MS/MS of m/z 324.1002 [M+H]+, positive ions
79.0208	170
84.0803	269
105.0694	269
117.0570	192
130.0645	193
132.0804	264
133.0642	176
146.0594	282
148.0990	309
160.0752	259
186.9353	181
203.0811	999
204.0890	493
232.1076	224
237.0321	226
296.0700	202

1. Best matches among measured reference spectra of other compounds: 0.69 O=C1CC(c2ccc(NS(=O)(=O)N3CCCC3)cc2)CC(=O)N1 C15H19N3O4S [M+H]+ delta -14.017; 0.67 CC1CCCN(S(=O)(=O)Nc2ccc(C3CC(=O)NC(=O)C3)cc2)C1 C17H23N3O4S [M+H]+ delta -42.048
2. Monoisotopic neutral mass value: 323.0940
3. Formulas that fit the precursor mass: C15H18FN3S2 (+0.9 ppm), C14H20ClF2NOS (+2.2 ppm), C12H19F2N3OS2 (-2.6 ppm), C14H17N3O4S (-3.3 ppm), C8H16F3N3O7 (-3.4 ppm); 31 CHNOPSFCl formulas within 5 ppm
4. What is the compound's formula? C14H17N3O4S
5. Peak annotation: 204.0890 C11H12N2O2+; 203.0811 C11H11N2O2+; 148.0990 C9H12N2+
6. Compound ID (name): N-[4-(2,6-dioxopiperidin-4-yl)phenyl]azetidine-1-sulfonamide
7. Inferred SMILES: O=C1CC(c2ccc(NS(=O)(=O)N3CCC3)cc2)CC(=O)N1
8. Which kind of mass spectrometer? Orbitrap ID-X
9. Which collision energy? merged NCE 20/30/60
